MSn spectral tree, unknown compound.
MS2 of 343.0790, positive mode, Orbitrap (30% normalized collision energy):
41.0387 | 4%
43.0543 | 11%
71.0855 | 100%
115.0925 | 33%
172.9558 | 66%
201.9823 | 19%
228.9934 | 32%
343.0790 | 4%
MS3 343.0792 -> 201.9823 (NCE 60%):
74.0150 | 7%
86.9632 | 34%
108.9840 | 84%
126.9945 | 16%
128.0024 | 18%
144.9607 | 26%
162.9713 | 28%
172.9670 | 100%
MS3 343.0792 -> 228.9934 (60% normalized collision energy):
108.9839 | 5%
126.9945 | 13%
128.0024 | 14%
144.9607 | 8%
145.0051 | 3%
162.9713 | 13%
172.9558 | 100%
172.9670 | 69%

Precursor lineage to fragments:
C14H18BCl2N2O3+ -(C6H12BNO2)-> C8H6Cl2NO+
C14H18BCl2N2O3+ -(C5H11BO2)-> C9H7Cl2N2O+
1. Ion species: [M+H-H2O]+
2. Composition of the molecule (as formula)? C14H19BCl2N2O4
3. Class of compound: Benzenoids > Benzene and substituted derivatives > Benzoic acids and derivatives
4. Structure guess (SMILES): CC(C)CC(NC(=O)CNC(=O)c1cc(Cl)ccc1Cl)B(O)O
5. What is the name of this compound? Ixazomib
